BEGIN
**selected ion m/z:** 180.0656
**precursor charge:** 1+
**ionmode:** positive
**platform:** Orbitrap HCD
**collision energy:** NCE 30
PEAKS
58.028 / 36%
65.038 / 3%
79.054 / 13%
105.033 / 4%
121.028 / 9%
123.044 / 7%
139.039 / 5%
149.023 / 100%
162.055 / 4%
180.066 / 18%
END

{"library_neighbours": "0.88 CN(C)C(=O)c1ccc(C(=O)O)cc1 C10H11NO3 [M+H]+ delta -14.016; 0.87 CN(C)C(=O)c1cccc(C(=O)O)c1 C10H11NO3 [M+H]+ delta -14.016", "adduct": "[M+H]+", "candidate_formulas": "C9H9NO3 (+0.4 ppm), C7H11F2NS (+1.7 ppm)", "formula": "C9H9NO3", "fragments": "149.023 C8H5O3+, 79.054 C6H7+, 58.028 C2H4NO+", "name": "3-(methylcarbamoyl)benzoic Acid", "smiles": "CNC(=O)c1cccc(C(=O)O)c1"}
